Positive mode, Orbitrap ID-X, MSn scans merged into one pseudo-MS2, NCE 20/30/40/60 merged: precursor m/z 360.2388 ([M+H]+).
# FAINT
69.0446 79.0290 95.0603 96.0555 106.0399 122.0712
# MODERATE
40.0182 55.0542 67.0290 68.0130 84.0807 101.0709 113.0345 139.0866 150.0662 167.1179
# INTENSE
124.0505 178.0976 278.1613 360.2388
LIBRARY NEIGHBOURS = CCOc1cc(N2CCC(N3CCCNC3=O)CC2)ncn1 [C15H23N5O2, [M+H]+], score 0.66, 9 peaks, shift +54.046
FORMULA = C19H29N5O2
RDBE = 8
SMILES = O=C1NCCCN1C1CCN(c2cncc(OC3CCCCC3)n2)CC1
